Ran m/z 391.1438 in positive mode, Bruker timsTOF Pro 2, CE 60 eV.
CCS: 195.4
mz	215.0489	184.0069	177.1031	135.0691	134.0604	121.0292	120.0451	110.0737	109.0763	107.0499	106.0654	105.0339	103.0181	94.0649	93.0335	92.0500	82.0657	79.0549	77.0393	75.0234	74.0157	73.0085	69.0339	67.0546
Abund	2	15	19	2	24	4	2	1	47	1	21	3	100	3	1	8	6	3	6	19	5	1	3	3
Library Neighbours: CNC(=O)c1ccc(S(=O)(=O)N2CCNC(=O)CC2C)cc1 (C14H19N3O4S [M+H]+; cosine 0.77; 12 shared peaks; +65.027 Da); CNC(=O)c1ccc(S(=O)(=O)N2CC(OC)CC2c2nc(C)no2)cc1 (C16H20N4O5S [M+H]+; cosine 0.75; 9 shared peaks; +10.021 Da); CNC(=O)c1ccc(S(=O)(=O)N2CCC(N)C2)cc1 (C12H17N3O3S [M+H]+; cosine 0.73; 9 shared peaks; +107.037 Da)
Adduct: [M+H]+
Formula: C18H22N4O4S
Fragments: 134.0604 C8H8NO+, 109.0763 C6H9N2+, 103.0181 C7H3O+
Diagnostic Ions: 105.0339 = benzoyl, 77.0393 = phenyl
Groups: amide; sulfonamide; benzene ring
Smiles: CNC(=O)c1ccc(S(=O)(=O)NC2(c3noc(C4CC4)n3)CCCC2)cc1
